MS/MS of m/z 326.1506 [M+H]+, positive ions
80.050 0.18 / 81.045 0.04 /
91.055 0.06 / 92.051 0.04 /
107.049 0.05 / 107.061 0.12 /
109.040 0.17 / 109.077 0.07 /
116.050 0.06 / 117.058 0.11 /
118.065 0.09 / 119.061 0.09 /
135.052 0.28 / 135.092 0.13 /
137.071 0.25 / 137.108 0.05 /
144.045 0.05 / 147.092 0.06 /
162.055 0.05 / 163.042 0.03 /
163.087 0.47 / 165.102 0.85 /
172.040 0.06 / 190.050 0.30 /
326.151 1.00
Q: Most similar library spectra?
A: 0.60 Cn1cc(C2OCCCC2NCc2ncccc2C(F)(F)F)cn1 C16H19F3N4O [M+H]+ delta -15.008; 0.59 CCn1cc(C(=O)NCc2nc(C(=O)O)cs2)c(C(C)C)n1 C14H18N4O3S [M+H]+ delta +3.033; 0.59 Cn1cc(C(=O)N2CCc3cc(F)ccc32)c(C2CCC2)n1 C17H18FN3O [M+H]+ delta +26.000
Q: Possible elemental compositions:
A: C10H21ClFN7O2 (+1.2 ppm), C18H19N3O3 (+2.1 ppm), C16H16FN7 (-5.5 ppm); 38 CHNOPSFCl formulas within 10 ppm
Q: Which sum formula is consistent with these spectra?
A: C18H19N3O3
Q: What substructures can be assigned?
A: carboxylic acid; amide; benzene ring; pyrazole
Q: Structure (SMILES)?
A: CCn1cc(C(=O)N2Cc3ccc(C(=O)O)cc3C2)c(C2CC2)n1
Q: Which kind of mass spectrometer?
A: Bruker timsTOF Pro 2
Q: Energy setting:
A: 20/40/60 eV combined
Q: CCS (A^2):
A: 182.0
